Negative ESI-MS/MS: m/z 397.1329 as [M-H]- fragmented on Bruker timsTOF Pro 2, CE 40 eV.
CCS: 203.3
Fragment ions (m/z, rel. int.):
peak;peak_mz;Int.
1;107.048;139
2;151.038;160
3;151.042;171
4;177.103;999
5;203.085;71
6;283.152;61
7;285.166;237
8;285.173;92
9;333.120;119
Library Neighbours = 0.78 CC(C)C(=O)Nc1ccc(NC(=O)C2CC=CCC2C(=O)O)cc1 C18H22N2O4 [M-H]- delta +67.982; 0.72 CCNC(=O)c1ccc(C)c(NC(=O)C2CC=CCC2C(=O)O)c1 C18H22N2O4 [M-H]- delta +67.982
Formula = C19H24ClFN2O4
Rdbe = 8
Smiles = c1(C2OCCC2NC2CCCN(CCC(=O)OC)C2=O)ccc(Cl)c(F)c1
Name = rac-methyl 3-(3-{[(2R,3S)-2-(4-chloro-3-fluorophenyl)oxolan-3-yl]amino}-2-oxopiperidin-1-yl)propanoate
